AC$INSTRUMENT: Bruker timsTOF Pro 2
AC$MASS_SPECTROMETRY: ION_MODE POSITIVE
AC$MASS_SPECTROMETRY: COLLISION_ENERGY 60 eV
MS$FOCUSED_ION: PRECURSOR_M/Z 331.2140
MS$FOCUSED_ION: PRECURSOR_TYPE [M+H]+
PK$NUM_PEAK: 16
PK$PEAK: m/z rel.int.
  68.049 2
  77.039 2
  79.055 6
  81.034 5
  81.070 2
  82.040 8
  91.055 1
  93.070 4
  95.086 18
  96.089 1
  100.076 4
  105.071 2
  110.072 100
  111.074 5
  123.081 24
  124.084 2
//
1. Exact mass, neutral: 330.2056
2. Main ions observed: 123.081 C8H11O+; 110.072 C5H8N3+; 100.076 C5H10NO+; 95.086 C7H11+; 93.070 C7H9+; 82.040 C3H4N3+; 81.034 C5H5O+; 79.055 C6H7+
3. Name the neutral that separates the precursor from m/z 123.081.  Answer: C10H16N4O
4. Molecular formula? C18H26N4O2
5. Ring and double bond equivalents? 8
6. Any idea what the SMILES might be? COC1CC(c2nnc3n2CCC3)N(C(=O)C=C2CCCCC2)C1
